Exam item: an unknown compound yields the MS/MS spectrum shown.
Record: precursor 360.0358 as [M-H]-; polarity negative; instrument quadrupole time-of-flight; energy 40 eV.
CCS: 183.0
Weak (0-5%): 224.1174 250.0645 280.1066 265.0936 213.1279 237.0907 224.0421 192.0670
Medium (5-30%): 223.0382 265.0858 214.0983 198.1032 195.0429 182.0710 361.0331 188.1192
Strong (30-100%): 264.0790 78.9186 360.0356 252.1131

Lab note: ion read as [M-H]-, so M = 360.0358 + 1.0073 = 361.0431 Da.
Elemental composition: C16H16BrN3O2, +1.4 ppm, RDBE 10.
Consistent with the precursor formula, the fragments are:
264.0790 C15H10N3O2-, loss of CH5Br
252.1131 C15H14N3O-, loss of CHBrO
224.1174 C14H14N3-, loss of C2HBrO2
223.0382 C12H5N3O2-, loss of C4H10Br
214.0983 C12H12N3O-, loss of C4H3BrO
198.1032 C12H12N3-, loss of C4H3BrO2
188.1192 C11H14N3-, loss of C5HBrO2
182.0710 C11H8N3-, loss of C5H7BrO2
78.9186 Br-, loss of C16H15N3O2; bromide
Substructures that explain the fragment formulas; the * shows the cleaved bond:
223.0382 *c1nc2cc(NC(=O)c3ccc(*)o3)ccc2[nH]1
214.0983 *C(=O)Nc1ccc2[nH]c(C(C)(C)C)nc2c1
188.1192 *Nc1ccc2[nH]c(C(C)(C)C)nc2c1
Verdict: CC(C)(C)c1nc2cc(NC(=O)c3ccc(Br)o3)ccc2[nH]1 (formula C16H16BrN3O2).
